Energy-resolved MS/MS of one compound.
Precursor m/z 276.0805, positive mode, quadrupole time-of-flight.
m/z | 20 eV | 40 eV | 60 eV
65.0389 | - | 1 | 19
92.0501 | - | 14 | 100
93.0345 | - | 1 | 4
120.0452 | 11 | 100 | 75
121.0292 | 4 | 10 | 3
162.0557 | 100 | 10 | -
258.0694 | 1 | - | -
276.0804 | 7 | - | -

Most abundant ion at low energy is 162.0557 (C9H8NO2+); at high energy it is 92.0501 (C6H6N+).
Adduct: [M+H]+
What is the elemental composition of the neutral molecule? C13H13N3O2S
What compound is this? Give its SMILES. O=C(Nc1ncc(C)s1)c1ccc(NC(C)=O)cc1
